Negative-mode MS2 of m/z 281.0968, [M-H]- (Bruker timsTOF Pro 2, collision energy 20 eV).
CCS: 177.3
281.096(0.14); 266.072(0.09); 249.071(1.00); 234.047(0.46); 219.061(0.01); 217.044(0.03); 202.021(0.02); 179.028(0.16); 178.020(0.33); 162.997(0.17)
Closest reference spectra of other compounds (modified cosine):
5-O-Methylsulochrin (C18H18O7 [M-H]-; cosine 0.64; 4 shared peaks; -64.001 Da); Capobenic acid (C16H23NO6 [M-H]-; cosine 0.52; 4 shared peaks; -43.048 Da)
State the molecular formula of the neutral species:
C13H18N2O3S
Which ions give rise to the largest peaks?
266.072 C12H14N2O3S-; 249.071 C12H13N2O2S-; 234.047 C11H10N2O2S-; 179.028 C8H7N2OS-; 178.020 C8H6N2OS-; 162.997 C7H3N2OS-
Tentative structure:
COCC(CSc1nc2ccc(OC)cc2[nH]1)OC
